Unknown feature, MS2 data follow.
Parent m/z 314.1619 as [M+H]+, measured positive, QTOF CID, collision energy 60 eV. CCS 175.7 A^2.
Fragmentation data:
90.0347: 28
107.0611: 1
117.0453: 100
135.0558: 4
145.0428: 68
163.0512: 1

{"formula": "C16H19N5O2", "name": "1-[1-(1H-1,3-benzodiazole-4-carbonyl)pyrrolidin-3-yl]-3-cyclopropylurea", "smiles": "O=C(NC1CC1)NC1CCN(C(=O)c2cccc3[nH]cnc23)C1"}
